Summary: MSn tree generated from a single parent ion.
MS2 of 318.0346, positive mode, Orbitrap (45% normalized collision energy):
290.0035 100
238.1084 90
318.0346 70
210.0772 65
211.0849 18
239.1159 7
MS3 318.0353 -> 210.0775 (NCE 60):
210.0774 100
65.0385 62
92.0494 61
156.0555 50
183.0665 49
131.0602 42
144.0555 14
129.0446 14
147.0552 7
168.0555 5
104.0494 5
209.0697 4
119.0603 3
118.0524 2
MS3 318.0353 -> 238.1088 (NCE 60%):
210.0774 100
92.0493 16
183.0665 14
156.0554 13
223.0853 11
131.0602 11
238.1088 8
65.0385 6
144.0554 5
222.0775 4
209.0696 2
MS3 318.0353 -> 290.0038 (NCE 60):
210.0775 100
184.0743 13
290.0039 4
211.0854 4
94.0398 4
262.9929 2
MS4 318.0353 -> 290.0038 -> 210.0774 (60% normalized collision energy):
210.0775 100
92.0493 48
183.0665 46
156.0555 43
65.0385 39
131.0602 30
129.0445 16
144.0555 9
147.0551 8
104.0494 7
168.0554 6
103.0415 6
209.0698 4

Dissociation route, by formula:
C13H13BrN5+ -(C2H5Br)-> C11H8N5+
C13H13BrN5+ -(BrH)-> C13H12N5+
C13H13BrN5+ -(C2H4)-> C11H9BrN5+ -(BrH)-> C11H8N5+
Fragmented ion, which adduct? [M+H]+. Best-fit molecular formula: C13H12BrN5. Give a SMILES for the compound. CCn1cnc2c(Nc3cccc(Br)c3)ncnc21.
